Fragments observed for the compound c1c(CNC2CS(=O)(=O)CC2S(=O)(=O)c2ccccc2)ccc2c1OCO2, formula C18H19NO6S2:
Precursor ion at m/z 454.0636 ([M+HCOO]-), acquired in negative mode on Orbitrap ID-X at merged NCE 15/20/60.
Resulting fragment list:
44.9976 : 100.0, 63.9617 : 35.7, 141.0004 : 85.9, 256.9930 : 33.0, 408.0557 : 31.6
